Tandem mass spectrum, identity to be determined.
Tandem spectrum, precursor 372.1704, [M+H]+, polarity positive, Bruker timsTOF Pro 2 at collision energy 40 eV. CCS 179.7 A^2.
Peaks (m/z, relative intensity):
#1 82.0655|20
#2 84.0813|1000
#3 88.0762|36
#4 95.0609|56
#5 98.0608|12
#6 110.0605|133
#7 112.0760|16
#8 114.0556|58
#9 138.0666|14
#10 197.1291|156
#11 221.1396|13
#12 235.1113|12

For [M+H]+ the neutral molecule weighs 372.1704 - 1.0073 = 371.1631.
Taking C15H25N5O4S from the 68 candidates at 10 ppm (+1.1 ppm error, RDBE 6).
Assign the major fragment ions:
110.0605 C6H8NO+, loss of C9H18N4O3S
95.0609 C5H7N2+, loss of C10H19N3O4S
88.0762 C4H10NO+, loss of C11H16N4O3S
84.0813 C5H10N+, loss of C10H16N4O4S; tetrahydropyridinium (piperidine type)
Record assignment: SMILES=O=C(NCCc1cn[nH]c1)N1CCCC(S(=O)(=O)N2CCOCC2)C1; formula=C15H25N5O4S
